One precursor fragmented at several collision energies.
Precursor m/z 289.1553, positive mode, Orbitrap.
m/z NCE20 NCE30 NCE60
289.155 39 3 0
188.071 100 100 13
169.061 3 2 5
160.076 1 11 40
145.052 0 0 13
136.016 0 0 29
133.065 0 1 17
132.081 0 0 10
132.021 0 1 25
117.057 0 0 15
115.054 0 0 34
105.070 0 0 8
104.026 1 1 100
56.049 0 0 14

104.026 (C7H4O+) becomes the base peak at high energy, while 188.071 (C11H10NO2+) holds that role at low energy.
Which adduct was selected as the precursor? [M+H]+
Product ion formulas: 188.071 C11H10NO2+, 160.076 C10H10NO+, 145.052 C9H7NO+, 132.081 C9H10N+, 132.021 C8H4O2+, 117.057 C8H7N+, 104.026 C7H4O+, 56.049 C3H6N+
Neutral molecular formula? C16H20N2O3
Tentative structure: COC1CCN(C(=O)c2ccc(C(=O)NC3CC3)cc2)C1
